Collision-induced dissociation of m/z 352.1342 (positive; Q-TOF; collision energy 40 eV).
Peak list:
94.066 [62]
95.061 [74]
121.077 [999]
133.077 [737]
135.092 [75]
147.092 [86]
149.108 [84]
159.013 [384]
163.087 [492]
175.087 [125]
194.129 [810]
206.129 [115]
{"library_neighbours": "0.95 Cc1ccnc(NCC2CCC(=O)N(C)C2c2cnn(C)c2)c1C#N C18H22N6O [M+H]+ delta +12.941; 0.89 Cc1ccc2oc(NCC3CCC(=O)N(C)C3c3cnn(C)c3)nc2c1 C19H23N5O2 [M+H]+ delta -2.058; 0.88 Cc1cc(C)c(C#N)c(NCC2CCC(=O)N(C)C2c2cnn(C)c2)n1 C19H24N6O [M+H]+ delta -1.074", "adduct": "[M+H]+", "candidate_formulas": "C18H23Cl2N3 (+0.1 ppm), C9H18F5N7S (+1.3 ppm), C16H19ClFN5O (+2.0 ppm), C12H25Cl2F2N3O2 (-6.5 ppm), C19H15F2N5 (-7.5 ppm); 73 CHNOPSFCl formulas within 10 ppm", "formula": "C16H19ClFN5O", "groups": "lactam; pyridine; pyrazole; aryl fluoride; aryl chloride", "smiles": "CN1C(=O)CCC(CNc2ncc(Cl)cc2F)C1c1cnn(C)c1"}
